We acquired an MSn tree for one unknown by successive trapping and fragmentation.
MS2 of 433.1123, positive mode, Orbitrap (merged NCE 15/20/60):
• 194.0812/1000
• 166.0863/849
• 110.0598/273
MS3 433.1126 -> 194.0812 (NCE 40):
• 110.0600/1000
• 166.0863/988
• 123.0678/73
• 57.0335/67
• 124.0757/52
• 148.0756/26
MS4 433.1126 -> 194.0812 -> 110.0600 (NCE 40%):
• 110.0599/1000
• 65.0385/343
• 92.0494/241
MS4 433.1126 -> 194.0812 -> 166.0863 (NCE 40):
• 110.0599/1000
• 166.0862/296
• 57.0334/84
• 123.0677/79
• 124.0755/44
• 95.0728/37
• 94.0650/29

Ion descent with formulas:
C21H26BrN2O3+ -(C11H14BrN)-> C10H12NO3+ -(C4H4O2)-> C6H8NO+
C21H26BrN2O3+ -(C11H14BrN)-> C10H12NO3+ -(CO)-> C9H12NO2+
1. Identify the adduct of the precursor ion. [M+H]+
2. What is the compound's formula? C21H25BrN2O3
3. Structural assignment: Cc1ccn(CC(C)(O)C(=O)N2CCC(c3ccc(Br)cc3)CC2)c(=O)c1
